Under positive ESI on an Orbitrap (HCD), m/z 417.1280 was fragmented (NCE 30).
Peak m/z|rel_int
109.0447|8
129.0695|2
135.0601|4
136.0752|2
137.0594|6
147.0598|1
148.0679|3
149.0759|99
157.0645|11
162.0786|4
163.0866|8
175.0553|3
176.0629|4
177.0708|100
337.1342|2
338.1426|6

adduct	[M+H]+
neutral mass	416.1206
precursor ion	C21H22FN2O4S+
fragments	338.1426 C20H19FN2O2+; 163.0866 C9H11N2O+; 162.0786 C9H10N2O+; 149.0759 C10H10F+; 148.0679 C10H9F+; 135.0601 C9H8F+; 109.0447 C7H6F+
formula	C21H21FN2O4S
rdbe	12
smiles	COc1cc(Cc2noc(C3(Cc4ccccc4F)CC3)n2)ccc1S(C)(=O)=O
